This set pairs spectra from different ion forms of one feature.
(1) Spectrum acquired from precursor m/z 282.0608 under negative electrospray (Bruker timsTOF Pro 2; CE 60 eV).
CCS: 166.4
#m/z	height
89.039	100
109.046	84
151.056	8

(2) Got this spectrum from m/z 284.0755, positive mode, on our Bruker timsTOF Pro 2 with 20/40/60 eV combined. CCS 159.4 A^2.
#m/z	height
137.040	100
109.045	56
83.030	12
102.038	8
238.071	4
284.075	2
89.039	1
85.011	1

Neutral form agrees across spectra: 283.0681 from 282.0608 as [M-H]-; 283.0682 from 284.0755 as [M+H]+.
What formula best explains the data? C13H14FNO3S. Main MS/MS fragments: from the [M-H]- precursor, 109.046 C7H6F-; 89.039 C7H5-. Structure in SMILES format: Cc1ccc(C(=O)NC2(C(=O)O)CCSC2)cc1F.
